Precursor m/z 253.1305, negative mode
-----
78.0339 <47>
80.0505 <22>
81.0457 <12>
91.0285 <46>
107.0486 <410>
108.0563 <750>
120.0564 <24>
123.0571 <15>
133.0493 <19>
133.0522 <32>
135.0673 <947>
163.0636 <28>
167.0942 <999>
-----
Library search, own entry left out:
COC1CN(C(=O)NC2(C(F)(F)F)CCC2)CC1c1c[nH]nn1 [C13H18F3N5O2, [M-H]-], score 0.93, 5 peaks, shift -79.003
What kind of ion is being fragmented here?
[M-H]-
What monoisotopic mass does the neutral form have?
254.1379
Neutral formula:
C11H18N4O3
Top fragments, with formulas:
167.0942 C7H11N4O-, 135.0673 C6H7N4-, 108.0563 C5H6N3-, 91.0285 C5H3N2-, 78.0339 C5H4N-
Structure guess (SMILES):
COC1CN(C(=O)C(C)(C)O)CC1c1c[nH]nn1
MS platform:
Bruker timsTOF Pro 2
Which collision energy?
40 eV
CCS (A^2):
158.5
